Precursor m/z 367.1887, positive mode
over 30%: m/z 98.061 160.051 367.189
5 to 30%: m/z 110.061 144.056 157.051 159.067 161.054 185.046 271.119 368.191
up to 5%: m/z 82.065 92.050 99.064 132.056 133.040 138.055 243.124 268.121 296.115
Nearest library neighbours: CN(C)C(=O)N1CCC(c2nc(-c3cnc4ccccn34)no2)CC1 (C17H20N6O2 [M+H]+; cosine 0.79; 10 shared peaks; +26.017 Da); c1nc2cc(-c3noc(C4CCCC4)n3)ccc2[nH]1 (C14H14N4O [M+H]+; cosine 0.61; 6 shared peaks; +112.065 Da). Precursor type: [M+H]+. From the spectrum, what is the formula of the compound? C19H22N6O2. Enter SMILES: O=C(N1CCCC1)N1CCC(c2nc(-c3ccn4cncc4c3)no2)CC1. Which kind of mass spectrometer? Bruker timsTOF Pro 2. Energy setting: 40 eV. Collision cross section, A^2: 204.9.
